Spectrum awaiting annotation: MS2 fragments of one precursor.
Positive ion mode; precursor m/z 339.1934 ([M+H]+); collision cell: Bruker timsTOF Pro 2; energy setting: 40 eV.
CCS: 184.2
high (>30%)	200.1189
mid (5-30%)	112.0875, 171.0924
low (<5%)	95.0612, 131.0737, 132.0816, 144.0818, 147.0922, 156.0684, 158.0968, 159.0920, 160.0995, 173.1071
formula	C18H22N6O
smiles	Cc1ccc(-n2nc(NCC(=O)Nc3cc(C)nn3C)cc2C)cc1
